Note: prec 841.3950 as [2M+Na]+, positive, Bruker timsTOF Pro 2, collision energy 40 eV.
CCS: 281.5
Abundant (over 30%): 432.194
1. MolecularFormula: C21H24FN7O
2. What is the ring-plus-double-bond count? 13
